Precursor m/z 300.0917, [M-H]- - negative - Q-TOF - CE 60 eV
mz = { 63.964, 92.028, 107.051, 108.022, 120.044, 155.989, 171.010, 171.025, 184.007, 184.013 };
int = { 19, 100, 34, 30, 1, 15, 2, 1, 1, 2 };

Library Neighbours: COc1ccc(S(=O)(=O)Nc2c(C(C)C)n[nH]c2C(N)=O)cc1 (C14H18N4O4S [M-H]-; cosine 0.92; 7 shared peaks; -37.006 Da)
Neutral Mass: 301.0984
Candidate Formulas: C13H19NO5S (+1.9 ppm), C10H18ClF2N3O3 (-5.0 ppm), C9H19NO10 (-6.4 ppm), C10H23NO5S2 (-9.3 ppm); 36 CHNOPSFCl formulas within 10 ppm
Formula: C13H19NO5S
Groups: carboxylic acid; methoxy; sulfonamide; benzene ring
Smiles: c1cc(S(=O)(=O)N(CC(=O)O)CC(C)C)ccc1OC
Name: 2-[N-(2-methylpropyl)-4-methoxybenzenesulfonamido]acetic acid
